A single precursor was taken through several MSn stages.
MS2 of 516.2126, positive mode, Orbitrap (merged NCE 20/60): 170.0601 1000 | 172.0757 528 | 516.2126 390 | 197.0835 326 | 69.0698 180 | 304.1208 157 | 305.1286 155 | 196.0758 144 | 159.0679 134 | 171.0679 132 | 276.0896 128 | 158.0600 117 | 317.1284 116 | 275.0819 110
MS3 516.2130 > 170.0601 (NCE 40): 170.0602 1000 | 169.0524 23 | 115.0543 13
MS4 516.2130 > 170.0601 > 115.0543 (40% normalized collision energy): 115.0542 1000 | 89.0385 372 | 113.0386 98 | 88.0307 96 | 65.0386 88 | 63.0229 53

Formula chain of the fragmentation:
C29H30N3O6+ -(C18H22N2O5)-> C11H8NO+ -(C2HNO)-> C9H7+
{"adduct": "[M]+", "formula": "C29H30N3O6+", "smiles": "CCN1C(=CC=Cc2oc3ccccc3[n+]2CCCCCC(=O)ON2C(=O)CCC2=O)Oc2ccccc21", "name": "CY2-SE"}
